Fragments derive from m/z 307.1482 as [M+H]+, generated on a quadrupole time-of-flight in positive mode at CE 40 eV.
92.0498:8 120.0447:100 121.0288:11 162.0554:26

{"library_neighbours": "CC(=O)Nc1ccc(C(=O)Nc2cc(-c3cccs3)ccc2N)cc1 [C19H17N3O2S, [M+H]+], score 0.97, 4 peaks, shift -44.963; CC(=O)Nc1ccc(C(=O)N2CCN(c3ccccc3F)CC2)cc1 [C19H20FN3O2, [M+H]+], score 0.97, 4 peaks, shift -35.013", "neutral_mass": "306.1402", "formula": "C16H22N2O2S", "smiles": "CCSC1CCCC1NC(=O)c1ccc(NC(C)=O)cc1", "name": "4-acetamido-N-[2-(ethylsulfanyl)cyclopentyl]benzamide"}
